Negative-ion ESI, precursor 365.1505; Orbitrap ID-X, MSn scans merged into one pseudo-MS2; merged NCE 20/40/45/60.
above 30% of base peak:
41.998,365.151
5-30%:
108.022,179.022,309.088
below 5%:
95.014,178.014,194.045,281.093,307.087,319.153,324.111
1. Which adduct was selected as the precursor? [M-H]-
2. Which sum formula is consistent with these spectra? C21H22N2O4
3. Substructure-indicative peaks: 41.998 = cyanate
4. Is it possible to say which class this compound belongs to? Organoheterocyclic compounds > Indoles and derivatives
5. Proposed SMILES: COc1cc2c(cc1C(=O)NCCc1c[nH]c3ccccc13)OCCCO2
6. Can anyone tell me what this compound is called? N-[2-(1H-indol-3-yl)ethyl]-8-methoxy-3,4-dihydro-2H-1,5-benzodioxepine-7-carboxamide
